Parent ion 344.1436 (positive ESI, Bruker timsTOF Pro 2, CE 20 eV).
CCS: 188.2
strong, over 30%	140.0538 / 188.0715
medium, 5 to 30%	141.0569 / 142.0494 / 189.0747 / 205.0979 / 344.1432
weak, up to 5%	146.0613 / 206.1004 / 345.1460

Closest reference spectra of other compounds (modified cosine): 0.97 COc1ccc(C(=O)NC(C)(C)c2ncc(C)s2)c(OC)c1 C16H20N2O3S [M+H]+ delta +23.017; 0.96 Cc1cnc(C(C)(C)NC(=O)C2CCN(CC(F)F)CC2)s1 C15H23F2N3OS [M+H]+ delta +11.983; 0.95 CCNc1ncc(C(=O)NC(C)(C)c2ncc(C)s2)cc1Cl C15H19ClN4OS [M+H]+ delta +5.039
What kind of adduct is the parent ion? [M+H]+
Candidate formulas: C18H21N3O2S (+2.6 ppm), C15H20ClF2N5 (-3.5 ppm), C14H27ClFNO3S (-6.1 ppm), C11H21F3N5O2P (-6.3 ppm), C23H21NS (-9.2 ppm); 60 CHNOPSFCl formulas within 10 ppm
Provide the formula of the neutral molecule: C18H21N3O2S
Major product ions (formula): 205.0979 C11H13N2O2+, 188.0715 C11H10NO2+, 140.0538 C7H10NS+
Rings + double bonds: 10
Which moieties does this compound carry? amide, benzene ring, thiazole
Identify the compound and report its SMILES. CC(=O)N1CCc2cc(C(=O)NC(C)(C)c3nc(C)cs3)ccc21
What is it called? 1-acetyl-N-[2-(4-methyl-1,3-thiazol-2-yl)propan-2-yl]-2,3-dihydro-1H-indole-5-carboxamide
